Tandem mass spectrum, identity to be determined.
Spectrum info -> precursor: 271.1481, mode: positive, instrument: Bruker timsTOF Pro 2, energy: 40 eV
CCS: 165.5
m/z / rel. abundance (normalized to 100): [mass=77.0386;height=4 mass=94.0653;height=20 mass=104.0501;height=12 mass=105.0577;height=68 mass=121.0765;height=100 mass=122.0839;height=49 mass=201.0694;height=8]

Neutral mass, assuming [M+H]+: 271.1481 - 1.0073 = 270.1408 Da.
Mass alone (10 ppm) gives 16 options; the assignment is C13H22N2O2S, error +2.3 ppm, RDBE 4.
Candidate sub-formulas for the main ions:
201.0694 C8H13N2O2S+, loss of C5H10
122.0839 C7H10N2+, loss of C6H13O2S
121.0765 C7H9N2+, loss of C6H14O2S
105.0577 C7H7N+, loss of C6H16NO2S
104.0501 C7H6N+, loss of C6H17NO2S
77.0386 C6H5+, loss of C7H18N2O2S; phenyl
We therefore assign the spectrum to CCC(CC)Nc1ccc(C)c(NS(C)(=O)=O)c1, a compound of formula C13H22N2O2S.
